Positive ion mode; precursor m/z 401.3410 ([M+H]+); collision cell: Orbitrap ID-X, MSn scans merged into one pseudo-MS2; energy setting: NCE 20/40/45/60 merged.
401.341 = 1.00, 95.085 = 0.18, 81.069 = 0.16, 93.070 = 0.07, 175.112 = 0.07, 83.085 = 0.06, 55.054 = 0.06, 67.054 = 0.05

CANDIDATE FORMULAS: C27H44O2 (-1.0 ppm), C20H41FN6O (+2.8 ppm), C24H45FO3 (-3.9 ppm); 5 CHNOPSFCl formulas within 5 ppm
FORMULA: C27H44O2
FRAGMENTS: 175.112 C12H15O+; 95.085 C7H11+; 93.070 C7H9+; 83.085 C6H11+; 81.069 C6H9+; 67.054 C5H7+; 55.054 C4H7+
CLASS: Lipids and lipid-like molecules / Steroids and steroid derivatives
SMILES: CC(C)CCCC(C)C1CCC2C3C(=O)C=C4CC(O)CCC4(C)C3CCC12C
NAME: 7-Ketocholesterol
